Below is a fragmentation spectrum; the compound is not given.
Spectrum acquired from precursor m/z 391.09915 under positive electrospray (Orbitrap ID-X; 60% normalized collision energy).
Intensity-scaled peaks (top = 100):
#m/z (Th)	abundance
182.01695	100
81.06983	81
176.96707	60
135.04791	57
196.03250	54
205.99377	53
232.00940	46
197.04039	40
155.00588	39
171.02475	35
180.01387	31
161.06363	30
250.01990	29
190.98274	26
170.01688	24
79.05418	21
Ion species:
[M+H]+
MolecularFormula:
C17H21Cl2FN2O3
Output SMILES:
O=C(NC1CCC(O)CC1)N1CCOC(c2cc(F)c(Cl)cc2Cl)C1
